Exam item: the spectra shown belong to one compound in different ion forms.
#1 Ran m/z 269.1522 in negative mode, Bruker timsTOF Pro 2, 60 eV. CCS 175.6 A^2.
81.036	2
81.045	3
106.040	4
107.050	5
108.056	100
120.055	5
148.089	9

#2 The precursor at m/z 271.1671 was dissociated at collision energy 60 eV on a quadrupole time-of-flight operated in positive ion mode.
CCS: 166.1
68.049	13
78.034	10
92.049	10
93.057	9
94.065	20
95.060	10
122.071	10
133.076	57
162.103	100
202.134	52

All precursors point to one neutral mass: 270.1595 from 269.1522 as [M-H]-, 270.1598 from 271.1671 as [M+H]+.
Question: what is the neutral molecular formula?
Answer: C14H18N6
Question: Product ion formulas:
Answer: from the [M-H]- precursor, 148.089 C8H10N3-, 120.055 C6H6N3-, 108.056 C5H6N3-, 107.050 C5H5N3-, 106.040 C5H4N3-
Question: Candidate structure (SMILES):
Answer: Cc1cc(N2CCC(c3nnc[nH]3)C2)nc(C2CC2)n1
